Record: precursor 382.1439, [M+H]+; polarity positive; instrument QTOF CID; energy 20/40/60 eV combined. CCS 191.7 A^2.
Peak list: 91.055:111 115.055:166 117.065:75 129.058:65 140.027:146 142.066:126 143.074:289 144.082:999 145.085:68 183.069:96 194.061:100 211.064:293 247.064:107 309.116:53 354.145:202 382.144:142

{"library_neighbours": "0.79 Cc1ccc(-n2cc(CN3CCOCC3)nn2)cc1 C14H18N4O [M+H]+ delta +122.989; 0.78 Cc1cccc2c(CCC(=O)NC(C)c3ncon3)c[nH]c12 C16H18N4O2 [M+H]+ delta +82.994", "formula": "C20H20ClN5O", "fragments": "211.064 C10H12ClN2O+, 183.069 C9H12ClN2+, 144.082 C10H10N+, 143.074 C10H9N+, 142.066 C10H8N+, 140.027 C7H7ClN+, 129.058 C9H7N+, 91.055 C7H7+", "diagnostic_ions": "91.055 = benzyl/tropylium", "smiles": "Cc1ccccc1-n1cc(CN2CCNC(=O)C2c2ccccc2Cl)nn1"}
